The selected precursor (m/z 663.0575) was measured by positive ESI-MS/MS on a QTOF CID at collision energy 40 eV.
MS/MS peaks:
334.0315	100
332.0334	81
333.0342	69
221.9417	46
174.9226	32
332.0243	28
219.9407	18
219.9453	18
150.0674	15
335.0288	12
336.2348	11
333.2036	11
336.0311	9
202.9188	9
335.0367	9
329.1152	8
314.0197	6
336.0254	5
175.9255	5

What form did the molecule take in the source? [2M+H]+. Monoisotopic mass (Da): 331.0242. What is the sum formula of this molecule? C13H18BrNO2S. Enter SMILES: O=C(Cc1cscc1Br)NC1CCC(CO)CC1.
